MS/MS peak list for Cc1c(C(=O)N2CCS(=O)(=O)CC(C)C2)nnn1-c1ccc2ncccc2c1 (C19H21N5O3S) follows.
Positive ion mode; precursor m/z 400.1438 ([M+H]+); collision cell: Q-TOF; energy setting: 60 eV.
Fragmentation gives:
30-100%: 171.056. 5-30%: 128.050, 129.057, 168.069, 169.076, 181.076, 183.091, 211.087.
CCS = 204.2
